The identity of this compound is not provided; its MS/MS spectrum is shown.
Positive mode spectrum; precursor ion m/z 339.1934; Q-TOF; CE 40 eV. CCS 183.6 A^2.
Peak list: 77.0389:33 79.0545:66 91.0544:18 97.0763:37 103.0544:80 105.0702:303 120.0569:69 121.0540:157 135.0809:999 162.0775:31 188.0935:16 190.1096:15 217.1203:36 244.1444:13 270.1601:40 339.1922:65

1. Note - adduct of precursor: [M+H]+
2. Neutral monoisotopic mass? 338.1855
3. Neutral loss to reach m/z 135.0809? C9H12N6
4. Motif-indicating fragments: 77.0389 = phenyl
5. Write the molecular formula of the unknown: C18H22N6O
6. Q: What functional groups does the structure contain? methoxy; tertiary amine; aniline nitrogen; benzene ring; piperazine
7. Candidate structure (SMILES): COc1ccc(CCN2CCN(c3ccc4nncn4n3)CC2)cc1
